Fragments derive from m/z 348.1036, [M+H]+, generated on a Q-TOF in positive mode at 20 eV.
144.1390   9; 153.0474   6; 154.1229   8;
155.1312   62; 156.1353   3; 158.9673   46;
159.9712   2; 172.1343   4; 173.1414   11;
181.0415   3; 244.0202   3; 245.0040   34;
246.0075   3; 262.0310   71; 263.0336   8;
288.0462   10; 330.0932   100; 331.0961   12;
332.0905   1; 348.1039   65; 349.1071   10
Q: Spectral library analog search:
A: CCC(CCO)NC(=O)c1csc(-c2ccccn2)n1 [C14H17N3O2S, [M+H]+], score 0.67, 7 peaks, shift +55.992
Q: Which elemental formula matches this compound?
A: C15H22ClNO4S
Q: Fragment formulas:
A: 330.0932 C15H21ClNO3S+; 262.0310 C10H13ClNO3S+; 245.0040 C10H10ClO3S+; 158.9673 C6H4ClOS+; 155.1312 C9H17NO+
Q: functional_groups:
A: amide, sulfone, alcohol, benzene ring, aryl chloride
Q: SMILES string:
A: CC(CO)C(C)NC(=O)C(C)(C)S(=O)(=O)c1ccc(Cl)cc1
